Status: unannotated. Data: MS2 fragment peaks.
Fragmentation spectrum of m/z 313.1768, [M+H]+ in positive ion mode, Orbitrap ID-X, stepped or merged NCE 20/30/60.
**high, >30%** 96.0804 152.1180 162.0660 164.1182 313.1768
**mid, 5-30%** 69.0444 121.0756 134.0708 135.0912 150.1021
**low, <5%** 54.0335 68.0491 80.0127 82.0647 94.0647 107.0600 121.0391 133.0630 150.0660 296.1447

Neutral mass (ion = [M+H]+): 313.1768 - 1.0073 = 312.1695 Da.
A 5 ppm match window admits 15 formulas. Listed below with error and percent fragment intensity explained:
C16H20N6O -1.1 ppm, 83%
C8H22ClFN10 -2.0 ppm, 40%
C11H20F4N6 +3.1 ppm, 58%
C13H21FN6O2 -4.7 ppm, 83%
Rather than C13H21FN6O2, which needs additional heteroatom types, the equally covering C16H20N6O is selected (-1.1 ppm, RDBE 10).
Reading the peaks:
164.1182 C9H14N3+, loss of C7H7N3O
162.0660 C8H8N3O+, loss of C8H13N3
152.1180 C8H14N3+, loss of C8H7N3O
150.1021 C8H12N3+, loss of C8H9N3O
135.0912 C8H11N2+, loss of C8H10N4O
134.0708 C7H8N3+, loss of C9H13N3O
121.0756 C7H9N2+, loss of C9H12N4O
96.0804 C6H10N+, loss of C10H11N5O
69.0444 C3H5N2+, loss of C13H16N4O
These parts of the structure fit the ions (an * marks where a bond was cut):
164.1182 *CN1CCC(c2ncc[nH]2)CC1
162.0660 *Cc1nc2nc(OC)ccc2[nH]1
152.1180 *N1CCC(c2ncc[nH]2)CC1
150.1021 *N1CCC(c2ncc[nH]2)CC1
All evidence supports C16H20N6O with the connectivity c1cnc(C2CCN(Cc3nc4nc(OC)ccc4[nH]3)CC2)[nH]1.
